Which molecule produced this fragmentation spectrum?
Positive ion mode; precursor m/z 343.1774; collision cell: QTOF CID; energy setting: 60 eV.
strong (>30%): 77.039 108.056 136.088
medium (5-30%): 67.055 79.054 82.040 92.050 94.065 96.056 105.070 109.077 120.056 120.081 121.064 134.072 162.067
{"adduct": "[M+H]+", "precursor_ion": "C18H23N4O3+", "fragments": "162.067 C8H8N3O+; 136.088 C7H10N3+; 120.056 C6H6N3+; 108.056 C5H6N3+; 77.039 C6H5+", "diagnostic_ions": "77.039 = phenyl", "formula": "C18H22N4O3", "smiles": "COC(=O)C1CCc2nnc(C(=O)Nc3ccc(C)c(C)c3)n2CC1"}
